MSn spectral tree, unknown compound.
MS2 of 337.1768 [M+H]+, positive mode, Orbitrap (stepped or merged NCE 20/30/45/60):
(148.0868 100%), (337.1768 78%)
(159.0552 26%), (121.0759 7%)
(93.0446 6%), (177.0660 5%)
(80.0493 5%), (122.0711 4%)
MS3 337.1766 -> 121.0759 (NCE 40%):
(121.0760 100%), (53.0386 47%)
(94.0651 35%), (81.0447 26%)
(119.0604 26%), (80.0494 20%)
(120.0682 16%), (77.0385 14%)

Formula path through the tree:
C18H21N6O+ -(C11H12N4O)-> C7H9N2+
1. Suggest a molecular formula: C18H20N6O
2. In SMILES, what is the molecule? CN(C(=O)c1nn(C)c2ccccc12)C1CN(c2ccc(C)nn2)C1
3. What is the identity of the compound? N,1-dimethyl-N-[1-(6-methylpyridazin-3-yl)azetidin-3-yl]-1H-indazole-3-carboxamide
